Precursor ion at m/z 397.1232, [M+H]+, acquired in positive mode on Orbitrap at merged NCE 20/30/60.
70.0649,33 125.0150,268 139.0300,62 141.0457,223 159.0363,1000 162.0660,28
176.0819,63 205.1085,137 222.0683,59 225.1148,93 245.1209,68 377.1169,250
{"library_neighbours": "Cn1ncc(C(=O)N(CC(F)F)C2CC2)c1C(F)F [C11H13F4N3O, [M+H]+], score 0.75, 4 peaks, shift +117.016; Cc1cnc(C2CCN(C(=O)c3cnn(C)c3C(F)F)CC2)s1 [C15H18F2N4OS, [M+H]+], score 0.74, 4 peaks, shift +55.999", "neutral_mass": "396.1165", "candidate_formulas": "C11H27ClFN4O4PS (-1.0 ppm), C18H19ClF2N4O2 (-1.4 ppm), C15H22F2N2O6S (-1.9 ppm), C12H17N10O4P (-3.2 ppm), C10H26ClN4O8P (-4.4 ppm); 89 CHNOPSFCl formulas within 5 ppm", "formula": "C18H19ClF2N4O2", "fragments": "377.1169 C18H19ClFN4O2+; 159.0363 C6H5F2N2O+; 125.0150 C7H6Cl+", "groups": "amide, benzene ring, piperazine, pyrazole, aryl chloride", "smiles": "c1cc(CC(=O)N2CCN(C(=O)c3cn(C)nc3C(F)F)CC2)ccc1Cl"}
